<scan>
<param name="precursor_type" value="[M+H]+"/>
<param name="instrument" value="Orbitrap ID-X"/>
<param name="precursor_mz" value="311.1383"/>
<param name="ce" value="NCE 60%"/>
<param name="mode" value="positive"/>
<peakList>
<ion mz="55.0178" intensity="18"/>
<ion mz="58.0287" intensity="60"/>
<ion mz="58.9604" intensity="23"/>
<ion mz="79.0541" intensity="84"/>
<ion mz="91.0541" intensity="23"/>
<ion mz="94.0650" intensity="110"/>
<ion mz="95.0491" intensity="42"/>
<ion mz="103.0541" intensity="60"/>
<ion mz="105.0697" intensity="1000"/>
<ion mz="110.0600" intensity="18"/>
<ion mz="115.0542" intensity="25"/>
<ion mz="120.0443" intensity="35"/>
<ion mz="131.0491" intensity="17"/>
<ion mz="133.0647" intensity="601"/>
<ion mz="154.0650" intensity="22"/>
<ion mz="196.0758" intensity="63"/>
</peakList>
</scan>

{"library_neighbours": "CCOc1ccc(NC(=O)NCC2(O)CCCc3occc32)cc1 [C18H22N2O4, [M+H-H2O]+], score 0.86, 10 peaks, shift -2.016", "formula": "C18H18N2O3", "fragments": "196.0758 C13H10NO+, 133.0647 C9H9O+, 105.0697 C8H9+, 103.0541 C8H7+, 95.0491 C6H7O+, 94.0650 C6H8N+, 79.0541 C6H7+, 58.0287 C2H4NO+", "rdbe": "11", "smiles": "CNC(=O)c1cccc(NC(=O)C2CCOc3ccccc32)c1"}
